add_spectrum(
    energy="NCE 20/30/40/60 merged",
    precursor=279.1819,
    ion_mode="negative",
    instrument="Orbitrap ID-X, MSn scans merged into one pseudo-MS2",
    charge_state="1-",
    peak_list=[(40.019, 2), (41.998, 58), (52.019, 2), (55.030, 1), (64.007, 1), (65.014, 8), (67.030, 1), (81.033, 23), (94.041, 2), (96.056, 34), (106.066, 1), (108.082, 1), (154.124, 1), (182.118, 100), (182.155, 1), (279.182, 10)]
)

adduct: [M-H]-
formula: C14H24N4O2
precursor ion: C14H23N4O2-
diagnostic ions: 41.998 = cyanate
rdbe: 5
smiles: Cn1nccc1NC(=O)NC(C)(CO)C1CCCCC1
